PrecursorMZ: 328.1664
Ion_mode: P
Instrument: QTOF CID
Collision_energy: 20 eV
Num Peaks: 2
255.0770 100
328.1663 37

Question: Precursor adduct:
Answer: [M+H]+
Question: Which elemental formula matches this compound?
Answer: C18H21N3O3
Question: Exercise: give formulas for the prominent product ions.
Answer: 255.0770 C14H11N2O3+
Question: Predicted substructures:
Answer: amide, methoxy, benzene ring, pyridine
Question: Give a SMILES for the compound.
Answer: CCN(CC)C(=O)c1cccc(NC(=O)c2ccc(OC)nc2)c1
